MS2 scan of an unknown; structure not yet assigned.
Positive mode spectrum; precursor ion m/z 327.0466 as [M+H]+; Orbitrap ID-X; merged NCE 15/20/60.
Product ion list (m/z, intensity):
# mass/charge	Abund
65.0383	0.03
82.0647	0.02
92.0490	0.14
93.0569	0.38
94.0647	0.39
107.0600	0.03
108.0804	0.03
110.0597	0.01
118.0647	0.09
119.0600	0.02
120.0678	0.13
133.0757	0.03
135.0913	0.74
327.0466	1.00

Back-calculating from [M+H]+, 327.0466 - 1.0073 yields a neutral mass of 326.0393 Da.
Note: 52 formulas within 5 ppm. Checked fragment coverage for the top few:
C16H11ClN4S +0.1 ppm, 100%
C13H14N2O4S2 -0.5 ppm, 100%
C9H11FN2O10 -1.4 ppm, 100%
C12H10N2O9 +2.1 ppm, 100%
Although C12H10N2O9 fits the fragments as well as C13H14N2O4S2 does, the formula is C13H14N2O4S2 (-0.5 ppm, RDBE 8).
Assign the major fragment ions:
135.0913 C8H11N2+, loss of C5H4O4S2
120.0678 C7H8N2+, loss of C6H7O4S2
118.0647 C8H8N+, loss of C5H7NO4S2
107.0600 C6H7N2+, loss of C7H8O4S2
94.0647 C6H8N+, loss of C7H7NO4S2
93.0569 C6H7N+, loss of C7H8NO4S2
92.0490 C6H6N+, loss of C7H9NO4S2
Structure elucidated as c1(CN(C(C)C(=O)O)S(=O)(=O)c2ccsc2)cccnc1; its formula is C13H14N2O4S2.
